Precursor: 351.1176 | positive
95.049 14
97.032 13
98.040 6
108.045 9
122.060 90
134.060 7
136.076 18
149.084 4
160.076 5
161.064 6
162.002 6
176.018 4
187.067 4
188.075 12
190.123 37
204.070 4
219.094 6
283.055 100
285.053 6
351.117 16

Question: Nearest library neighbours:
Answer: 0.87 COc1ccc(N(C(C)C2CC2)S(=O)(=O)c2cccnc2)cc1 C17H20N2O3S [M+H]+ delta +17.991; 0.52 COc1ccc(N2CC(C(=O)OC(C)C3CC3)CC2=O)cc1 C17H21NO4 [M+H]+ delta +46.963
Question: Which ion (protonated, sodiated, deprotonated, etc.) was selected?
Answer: [M+H]+
Question: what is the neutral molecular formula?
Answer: C17H19FN2O3S
Question: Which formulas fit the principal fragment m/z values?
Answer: 283.055 C12H12FN2O3S+; 190.123 C12H16NO+; 162.002 C5H5FNO2S+; 122.060 C7H8NO+; 95.049 C6H7O+
Question: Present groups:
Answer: methoxy; aniline nitrogen; sulfonamide; benzene ring; pyridine; aryl fluoride
Question: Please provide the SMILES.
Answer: COc1ccc(N(C(C)C2CC2)S(=O)(=O)c2cncc(F)c2)cc1
Question: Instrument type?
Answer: Bruker timsTOF Pro 2
Question: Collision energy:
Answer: stepped 20/40/60 eV
Question: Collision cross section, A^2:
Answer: 181.3
